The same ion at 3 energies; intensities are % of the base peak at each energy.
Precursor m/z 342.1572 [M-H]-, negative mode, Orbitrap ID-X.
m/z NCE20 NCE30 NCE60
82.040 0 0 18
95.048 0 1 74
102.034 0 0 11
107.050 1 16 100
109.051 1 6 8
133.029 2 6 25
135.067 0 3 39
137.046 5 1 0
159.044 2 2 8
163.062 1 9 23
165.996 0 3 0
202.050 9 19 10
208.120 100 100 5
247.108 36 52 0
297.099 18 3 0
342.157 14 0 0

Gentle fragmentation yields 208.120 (C9H14N5O-) as the main ion, while stronger fragmentation makes 107.050 (C7H7O-) the main ion.
FORMULA: C17H21N5O3
SMILES: Cc1nnc2n1CC(C(=O)N(C)C)N(C(=O)Cc1cccc(O)c1)C2
